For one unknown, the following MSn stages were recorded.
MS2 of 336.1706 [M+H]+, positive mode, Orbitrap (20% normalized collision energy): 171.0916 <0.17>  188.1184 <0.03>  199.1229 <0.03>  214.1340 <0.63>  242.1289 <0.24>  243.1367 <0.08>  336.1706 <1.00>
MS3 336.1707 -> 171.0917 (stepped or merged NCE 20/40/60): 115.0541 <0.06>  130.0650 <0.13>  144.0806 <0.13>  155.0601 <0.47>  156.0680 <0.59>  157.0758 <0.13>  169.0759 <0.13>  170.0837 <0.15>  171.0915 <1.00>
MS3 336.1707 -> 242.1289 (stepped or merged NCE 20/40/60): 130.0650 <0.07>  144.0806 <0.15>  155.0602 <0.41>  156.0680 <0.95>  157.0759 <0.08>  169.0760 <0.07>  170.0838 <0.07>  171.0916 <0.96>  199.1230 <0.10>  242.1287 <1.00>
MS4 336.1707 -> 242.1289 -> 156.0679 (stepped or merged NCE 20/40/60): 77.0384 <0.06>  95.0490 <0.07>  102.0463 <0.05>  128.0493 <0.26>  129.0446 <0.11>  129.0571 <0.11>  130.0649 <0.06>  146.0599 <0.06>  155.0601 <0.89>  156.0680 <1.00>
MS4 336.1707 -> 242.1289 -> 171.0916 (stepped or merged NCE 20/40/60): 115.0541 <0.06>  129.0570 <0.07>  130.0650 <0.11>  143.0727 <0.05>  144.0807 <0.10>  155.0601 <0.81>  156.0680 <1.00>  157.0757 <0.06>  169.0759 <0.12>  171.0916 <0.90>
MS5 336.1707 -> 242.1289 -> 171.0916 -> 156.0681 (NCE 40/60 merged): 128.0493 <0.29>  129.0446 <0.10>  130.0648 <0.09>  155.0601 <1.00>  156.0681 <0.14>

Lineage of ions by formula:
C20H22N3O2+ -(C9H11NO2)-> C11H11N2+
C20H22N3O2+ -(C6H6O)-> C14H16N3O+ -(C4H8NO)-> C10H8N2+
C20H22N3O2+ -(C6H6O)-> C14H16N3O+ -(C3H5NO)-> C11H11N2+ -(CH3)-> C10H8N2+
Molecular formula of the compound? C20H21N3O2
In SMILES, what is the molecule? Cc1c(C=NNC(=O)C(C)Oc2ccccc2)c2ccccc2n1C
